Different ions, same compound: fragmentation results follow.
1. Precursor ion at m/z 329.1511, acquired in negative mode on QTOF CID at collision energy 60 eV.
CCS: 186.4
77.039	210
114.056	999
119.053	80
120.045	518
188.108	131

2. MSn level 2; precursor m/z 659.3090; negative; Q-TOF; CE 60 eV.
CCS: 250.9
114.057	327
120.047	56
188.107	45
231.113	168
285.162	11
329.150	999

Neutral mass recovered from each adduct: 330.1584 from 329.1511 as [M-H]-, 330.1581 from 659.3090 as [2M-H]-.
FORMULA	C18H22N2O4
FRAGMENTS	from the [2M-H]- precursor, 329.150 C18H21N2O4-; 231.113 C13H15N2O2-; 188.107 C12H14NO-; 120.047 C7H6NO-; 114.057 C5H8NO2-
SMILES	C1CC1(CNC(=O)C1CCN(C(=O)c2ccccc2)CC1)C(=O)O
